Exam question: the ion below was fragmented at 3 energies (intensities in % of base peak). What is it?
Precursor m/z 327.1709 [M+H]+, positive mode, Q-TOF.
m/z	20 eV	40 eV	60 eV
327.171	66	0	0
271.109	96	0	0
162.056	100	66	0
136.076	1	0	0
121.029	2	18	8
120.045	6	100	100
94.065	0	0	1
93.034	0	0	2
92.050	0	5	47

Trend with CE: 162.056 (C9H8NO2+) dominant early, 120.045 (C7H6NO+) dominant late.
Main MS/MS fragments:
271.109 C15H15N2O3+, 162.056 C9H8NO2+, 121.029 C7H5O2+, 120.045 C7H6NO+, 92.050 C6H6N+
Predicted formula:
C19H22N2O3
Proposed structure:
CC(=O)Nc1ccc(C(=O)Nc2cc(C(C)(C)C)ccc2O)cc1
